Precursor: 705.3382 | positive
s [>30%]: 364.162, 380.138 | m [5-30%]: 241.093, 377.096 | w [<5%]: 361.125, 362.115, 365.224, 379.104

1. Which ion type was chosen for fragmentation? [2M+Na]+
2. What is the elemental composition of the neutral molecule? C19H23N3O3
3. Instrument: Bruker timsTOF Pro 2
4. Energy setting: 40 eV
5. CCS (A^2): 240.2
